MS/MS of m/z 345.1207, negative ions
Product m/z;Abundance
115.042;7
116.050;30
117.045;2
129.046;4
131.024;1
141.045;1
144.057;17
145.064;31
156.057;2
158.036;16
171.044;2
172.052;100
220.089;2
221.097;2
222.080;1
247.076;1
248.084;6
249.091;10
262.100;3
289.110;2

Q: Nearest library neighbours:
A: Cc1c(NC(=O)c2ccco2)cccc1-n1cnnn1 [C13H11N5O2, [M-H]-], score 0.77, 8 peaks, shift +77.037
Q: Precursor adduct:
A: [M-H]-
Q: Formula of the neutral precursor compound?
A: C17H14N8O
Q: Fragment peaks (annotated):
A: 262.100 C16H12N3O-, 248.084 C15H10N3O-, 172.052 C9H6N3O-, 144.057 C8H6N3-, 129.046 C8H5N2-, 116.050 C8H6N-, 115.042 C8H5N-
Q: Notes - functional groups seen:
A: amide; benzene ring
Q: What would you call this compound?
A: N-[3-methyl-4-(1H-1,2,3,4-tetrazol-1-yl)phenyl]-4-(1H-1,2,3-triazol-1-yl)benzamide
Q: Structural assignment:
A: Cc1cc(NC(=O)c2ccc(-n3ccnn3)cc2)ccc1-n1cnnn1
Q: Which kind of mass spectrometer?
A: Bruker timsTOF Pro 2
Q: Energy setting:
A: 40 eV
Q: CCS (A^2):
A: 188.7
